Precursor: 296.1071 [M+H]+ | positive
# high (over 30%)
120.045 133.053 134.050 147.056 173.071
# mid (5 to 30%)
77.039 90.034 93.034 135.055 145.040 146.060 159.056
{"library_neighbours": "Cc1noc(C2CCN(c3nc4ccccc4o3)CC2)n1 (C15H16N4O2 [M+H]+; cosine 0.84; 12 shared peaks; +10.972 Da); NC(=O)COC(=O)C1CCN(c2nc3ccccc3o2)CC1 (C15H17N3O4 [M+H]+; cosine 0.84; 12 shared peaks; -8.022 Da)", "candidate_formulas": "C7H16F3N3O6 (+2.4 ppm), C13H17N3O3S (+2.6 ppm), C12H22ClNO3S (-3.6 ppm), C8H18ClN7OS (+5.5 ppm), C8H15F2N7OS (-9.7 ppm); 34 CHNOPSFCl formulas within 10 ppm", "formula": "C13H17N3O3S", "fragments": "173.071 C10H9N2O+, 147.056 C8H7N2O+, 146.060 C9H8NO+, 134.050 C4H10N2OS+, 120.045 C7H6NO+", "smiles": "CS(=O)(=O)NC1CCCN(c2nc3ccccc3o2)C1", "instrument": "Bruker timsTOF Pro 2", "collision_energy": "60 eV", "ccs": "161.0"}
